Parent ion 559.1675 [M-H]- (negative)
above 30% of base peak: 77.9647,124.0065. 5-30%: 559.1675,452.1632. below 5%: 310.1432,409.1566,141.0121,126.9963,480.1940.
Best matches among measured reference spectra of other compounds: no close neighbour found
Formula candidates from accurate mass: C30H30ClN4O3P (+0.7 ppm), C26H35ClFO8P (+1.0 ppm), C26H32N4O6S2 (-2.8 ppm), C26H38Cl2F4S2 (+3.5 ppm), C25H33FO11S (+3.6 ppm); 328 CHNOPSFCl formulas within 5 ppm
Molecular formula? C26H32N4O6S2
Any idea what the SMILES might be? c1cccc(CCCN(Cc2nc(C(=O)NS(=O)(=O)NCC)cs2)C(=O)c2cc(OC)c(C)c(OC)c2)c1
Instrument: Orbitrap ID-X
Energy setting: NCE 30
